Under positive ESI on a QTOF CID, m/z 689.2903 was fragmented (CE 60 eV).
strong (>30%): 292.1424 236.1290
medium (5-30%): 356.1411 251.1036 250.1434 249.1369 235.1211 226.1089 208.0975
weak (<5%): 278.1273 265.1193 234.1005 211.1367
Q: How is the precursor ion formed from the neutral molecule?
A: [2M+Na]+
Q: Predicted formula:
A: C17H23N3O2S
Q: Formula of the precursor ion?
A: C34H46N6NaO4S2+
Q: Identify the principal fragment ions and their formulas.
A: 292.1424 C16H19N3NaO+
Q: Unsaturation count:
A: 8
Q: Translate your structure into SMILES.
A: Cc1cc(C)cc(-n2nc(C(=O)NCC(C)S(C)=O)cc2C)c1
